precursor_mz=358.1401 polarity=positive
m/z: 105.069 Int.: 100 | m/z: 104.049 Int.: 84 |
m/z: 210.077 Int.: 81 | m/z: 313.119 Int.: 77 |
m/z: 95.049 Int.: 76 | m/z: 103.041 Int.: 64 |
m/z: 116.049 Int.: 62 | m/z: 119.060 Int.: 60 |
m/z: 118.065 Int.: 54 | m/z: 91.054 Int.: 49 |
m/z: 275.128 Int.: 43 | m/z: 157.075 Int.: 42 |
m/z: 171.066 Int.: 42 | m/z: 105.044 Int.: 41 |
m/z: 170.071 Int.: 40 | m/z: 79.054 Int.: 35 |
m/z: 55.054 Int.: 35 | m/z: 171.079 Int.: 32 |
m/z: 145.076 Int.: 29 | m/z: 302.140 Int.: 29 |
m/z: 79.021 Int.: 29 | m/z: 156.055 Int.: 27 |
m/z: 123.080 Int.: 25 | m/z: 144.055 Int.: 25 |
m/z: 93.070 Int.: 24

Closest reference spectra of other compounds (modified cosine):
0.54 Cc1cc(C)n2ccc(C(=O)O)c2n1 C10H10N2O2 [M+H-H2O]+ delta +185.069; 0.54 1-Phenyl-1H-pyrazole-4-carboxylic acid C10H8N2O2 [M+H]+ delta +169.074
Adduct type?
[M+H-H2O]+
Exact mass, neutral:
375.1444
Formula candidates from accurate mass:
C16H23F2N3O3S (+1.5 ppm), C19H17N7O2 (-2.6 ppm), C11H24ClF2N7OS (+3.8 ppm), C19H22FN3O2S (+4.6 ppm); 45 CHNOPSFCl formulas within 5 ppm
Top-ranked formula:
C19H17N7O2
Peak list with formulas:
210.077 C11H8N5+, 119.060 C7H7N2+, 105.069 C8H9+, 104.049 C7H6N+, 103.041 C7H5N+
2D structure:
Cc1ccc(Nc2nc3nonc3nc2NNC(=O)c2ccccc2)cc1C
MS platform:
Orbitrap ID-X
Which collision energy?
NCE 60%
